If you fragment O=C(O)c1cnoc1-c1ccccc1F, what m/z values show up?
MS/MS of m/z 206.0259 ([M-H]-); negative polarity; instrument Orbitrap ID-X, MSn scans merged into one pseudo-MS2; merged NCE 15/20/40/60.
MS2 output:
- 65.9983 (999)
- 186.0191 (854)
- 162.0355 (474)
- 142.0295 (343)
- 75.0238 (174)
- 95.0300 (129)
- 135.0249 (51)
- 120.0253 (42)
- 115.0190 (29)
- 134.0408 (21)
